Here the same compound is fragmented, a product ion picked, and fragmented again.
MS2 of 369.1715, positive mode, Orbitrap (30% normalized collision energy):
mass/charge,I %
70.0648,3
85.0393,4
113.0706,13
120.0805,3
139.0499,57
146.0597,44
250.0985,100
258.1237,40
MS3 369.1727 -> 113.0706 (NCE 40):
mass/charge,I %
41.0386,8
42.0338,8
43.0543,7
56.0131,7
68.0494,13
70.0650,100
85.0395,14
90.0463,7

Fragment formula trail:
C20H22FN4O2+ -(C15H13FN2O)-> C5H9N2O+
{"adduct": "[M+H]+", "formula": "C20H21FN4O2", "smiles": "O=C(Nc1ccc(F)cc1)NC1CCN(C(=O)N2CCc3ccccc32)C1"}
